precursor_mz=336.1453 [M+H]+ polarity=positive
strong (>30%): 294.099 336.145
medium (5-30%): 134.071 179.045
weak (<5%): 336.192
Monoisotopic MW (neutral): 335.1382
So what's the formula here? C18H17N5O2
Groups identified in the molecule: amide; benzene ring; furan; pyrazole
SMILES: CC(C)n1ncc2ccc(NC(=O)c3cc(-c4ccco4)[nH]n3)cc21
Instrument: Orbitrap ID-X
Energy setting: NCE 20%
